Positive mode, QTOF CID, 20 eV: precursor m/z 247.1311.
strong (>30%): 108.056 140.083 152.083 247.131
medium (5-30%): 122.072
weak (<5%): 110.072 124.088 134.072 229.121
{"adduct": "[M+H]+", "neutral_mass": "246.1229", "formula": "C11H14N6O", "fragments": "152.083 C7H10N3O+, 140.083 C6H10N3O+, 108.056 C5H6N3+", "smiles": "c1cnc(NCC2CCOC2c2ncn[nH]2)cn1", "name": "N-{[(2S,3S)-2-(1H-1,2,4-triazol-5-yl)oxolan-3-yl]methyl}pyrazin-2-amine"}
